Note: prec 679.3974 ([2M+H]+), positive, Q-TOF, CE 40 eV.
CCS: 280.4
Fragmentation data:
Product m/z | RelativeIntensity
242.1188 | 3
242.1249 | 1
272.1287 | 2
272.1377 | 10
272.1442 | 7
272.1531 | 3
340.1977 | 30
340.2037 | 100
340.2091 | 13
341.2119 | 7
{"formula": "C20H25N3O2", "fragments": "340.2037 C20H26N3O2+, 272.1377 C15H18N3O2+", "name": "N-(1-cyclopentyl-5-methyl-1H-pyrazol-4-yl)-3-(oxolan-3-yl)benzamide", "smiles": "Cc1c(NC(=O)c2cccc(C3CCOC3)c2)cnn1C1CCCC1"}
